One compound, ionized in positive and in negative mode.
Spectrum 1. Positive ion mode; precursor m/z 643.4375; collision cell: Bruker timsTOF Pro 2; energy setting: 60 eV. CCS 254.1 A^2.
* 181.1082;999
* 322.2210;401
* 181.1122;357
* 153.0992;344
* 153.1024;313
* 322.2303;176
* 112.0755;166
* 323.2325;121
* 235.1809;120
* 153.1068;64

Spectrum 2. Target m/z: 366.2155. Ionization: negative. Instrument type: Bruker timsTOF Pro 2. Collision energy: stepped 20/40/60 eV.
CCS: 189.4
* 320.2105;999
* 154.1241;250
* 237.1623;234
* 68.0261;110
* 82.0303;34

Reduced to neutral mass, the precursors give 321.2151 from 643.4375 as [2M+H]+, 321.2173 from 366.2155 as [M+HCOO]-.
{"formula": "C16H27N5O2", "fragments": "from the [2M+H]+ precursor, 235.1809 C14H23N2O+, 181.1082 C8H13N4O+, 153.1024 C8H13N2O+, 112.0755 C6H10NO+", "smiles": "CC1CCC(NC(=O)CN2CCC(O)(Cn3ccnn3)C2)CC1"}
